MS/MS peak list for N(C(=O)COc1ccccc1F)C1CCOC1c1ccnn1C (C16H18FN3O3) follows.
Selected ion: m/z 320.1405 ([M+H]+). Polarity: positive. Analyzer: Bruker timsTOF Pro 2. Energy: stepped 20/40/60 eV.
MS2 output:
95.061 | 11
97.046 | 10 [C6H6F+]
125.041 | 13 [C7H6FO+]
150.101 | 13 [C8H12N3+]
151.088 | 29
238.088 | 32 [C12H13FNO3+]
302.131 | 21 [C16H17FN3O2+]
320.141 | 100 [C16H19FN3O3+]
